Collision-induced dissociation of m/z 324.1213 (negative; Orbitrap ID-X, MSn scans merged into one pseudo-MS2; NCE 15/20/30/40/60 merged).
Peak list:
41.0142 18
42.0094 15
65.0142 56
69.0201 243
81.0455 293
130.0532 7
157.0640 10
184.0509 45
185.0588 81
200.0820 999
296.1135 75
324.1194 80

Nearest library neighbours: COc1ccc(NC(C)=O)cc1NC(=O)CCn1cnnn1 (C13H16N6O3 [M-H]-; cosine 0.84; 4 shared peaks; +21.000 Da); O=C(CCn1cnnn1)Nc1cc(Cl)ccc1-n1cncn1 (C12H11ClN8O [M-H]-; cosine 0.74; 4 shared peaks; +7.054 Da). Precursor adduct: [M-H]-. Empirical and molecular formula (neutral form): C15H15N7O2. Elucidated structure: Cn1ccnc1C(=O)c1ccc(NC(=O)CCn2cnnn2)cc1.
